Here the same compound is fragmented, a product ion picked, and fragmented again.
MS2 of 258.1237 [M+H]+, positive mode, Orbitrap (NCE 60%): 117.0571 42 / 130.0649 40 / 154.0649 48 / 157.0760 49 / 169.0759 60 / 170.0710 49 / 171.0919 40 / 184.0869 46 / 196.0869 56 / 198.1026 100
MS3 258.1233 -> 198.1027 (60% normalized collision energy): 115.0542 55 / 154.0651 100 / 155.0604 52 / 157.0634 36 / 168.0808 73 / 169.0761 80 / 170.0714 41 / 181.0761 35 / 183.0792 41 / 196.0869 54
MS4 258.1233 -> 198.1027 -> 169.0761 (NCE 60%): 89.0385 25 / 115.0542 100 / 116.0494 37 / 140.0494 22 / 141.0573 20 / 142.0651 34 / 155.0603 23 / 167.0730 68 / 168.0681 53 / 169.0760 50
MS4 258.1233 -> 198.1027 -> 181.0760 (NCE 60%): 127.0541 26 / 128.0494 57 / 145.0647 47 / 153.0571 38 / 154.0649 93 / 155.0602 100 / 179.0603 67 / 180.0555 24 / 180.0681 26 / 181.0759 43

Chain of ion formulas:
C14H16N3O2+ -(C2H4O2)-> C12H12N3+ -(CH3N)-> C11H9N2+
C14H16N3O2+ -(C2H4O2)-> C12H12N3+ -(H3N)-> C12H9N2+
Formula: C14H15N3O2
Smiles: n1(C)nc(C2CC2)c2c(C(=O)O)cc(C3CC3)nc21
Name: 3,6-Dicyclopropyl-1-methyl-1H-pyrazolo[3,4-b]pyridine-4-carboxylic acid
